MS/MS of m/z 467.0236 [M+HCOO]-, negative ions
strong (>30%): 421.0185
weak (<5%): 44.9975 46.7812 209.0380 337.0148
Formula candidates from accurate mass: C18H16ClN2O4PS (-0.7 ppm), C20H9Cl2FN6 (+1.0 ppm), C19H16Cl2N2O3S (-1.1 ppm), C22H9ClF2N2O3 (-3.7 ppm), C16H10N2O12 (+4.8 ppm); 168 CHNOPSFCl formulas within 5 ppm
MolecularFormula: C19H16Cl2N2O3S
Proposed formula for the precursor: C20H17Cl2N2O5S-
Top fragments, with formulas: 421.0185 C19H15Cl2N2O3S-
Structure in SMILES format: O=C(NCCCNC(=O)c1cccs1)c1ccc(-c2ccc(Cl)c(Cl)c2)o1
Which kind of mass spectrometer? Orbitrap ID-X
Collision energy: 15% (normalized)
